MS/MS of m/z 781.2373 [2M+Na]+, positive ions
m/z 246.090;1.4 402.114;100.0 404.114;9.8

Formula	C22H21NO3S
Precursor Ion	C44H42N2NaO6S2+
Fragments	402.114 C22H21NNaO3S+
Groups	amide, sulfone, benzene ring
Smiles	Cc1ccc(S(=O)(=O)CCC(=O)Nc2ccccc2-c2ccccc2)cc1
Instrument	Bruker timsTOF Pro 2
Collision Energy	stepped 20/40/60 eV
Ccs	277.0
